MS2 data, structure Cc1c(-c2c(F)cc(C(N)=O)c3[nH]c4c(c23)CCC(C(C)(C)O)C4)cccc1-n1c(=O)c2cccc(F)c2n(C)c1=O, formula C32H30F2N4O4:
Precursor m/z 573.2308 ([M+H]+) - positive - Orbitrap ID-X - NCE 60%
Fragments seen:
m/z (Th);INTENSITY;annotation
69.070;9;C5H9+
79.054;8;C6H7+
81.070;14;C6H9+
124.056;9;
152.051;100;
195.057;16;C9H8FN2O2+
235.080;7;
248.088;10;
253.089;10;
254.097;41;
259.080;10;
264.082;8;C17H11FNO+
272.088;21;
273.096;26;
274.103;45;
275.111;7;
301.127;7;
467.144;19;
495.175;9;
514.156;8;
